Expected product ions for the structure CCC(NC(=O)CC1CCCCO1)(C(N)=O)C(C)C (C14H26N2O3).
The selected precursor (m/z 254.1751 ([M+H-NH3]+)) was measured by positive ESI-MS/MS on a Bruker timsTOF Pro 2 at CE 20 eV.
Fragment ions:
85.0644,18
100.1120,100
226.1808,35
Collision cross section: 160.6
